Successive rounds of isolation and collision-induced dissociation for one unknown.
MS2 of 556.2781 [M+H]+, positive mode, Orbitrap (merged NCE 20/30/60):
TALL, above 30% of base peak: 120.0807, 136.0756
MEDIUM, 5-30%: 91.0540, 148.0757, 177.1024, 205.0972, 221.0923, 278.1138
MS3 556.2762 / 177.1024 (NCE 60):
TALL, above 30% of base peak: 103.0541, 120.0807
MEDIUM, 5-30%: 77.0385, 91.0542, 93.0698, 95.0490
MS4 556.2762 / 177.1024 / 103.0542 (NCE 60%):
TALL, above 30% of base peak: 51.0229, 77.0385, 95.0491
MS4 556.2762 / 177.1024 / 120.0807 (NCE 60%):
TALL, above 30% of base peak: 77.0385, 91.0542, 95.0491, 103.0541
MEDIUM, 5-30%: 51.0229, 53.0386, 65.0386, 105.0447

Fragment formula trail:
C28H38N5O7+, minus C18H25N3O6 gives C10H13N2O+, minus C2H6N2O gives C8H7+
C28H38N5O7+, minus C18H25N3O6 gives C10H13N2O+, minus C2H3NO gives C8H10N+
1. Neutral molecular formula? C28H37N5O7
2. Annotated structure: CC(C)CC(NC(=O)C(Cc1ccccc1)NC(=O)CNC(=O)CNC(=O)C(N)Cc1ccc(O)cc1)C(=O)O
3. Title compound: Leu-enkephalin
4. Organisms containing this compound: Mytilus edulis
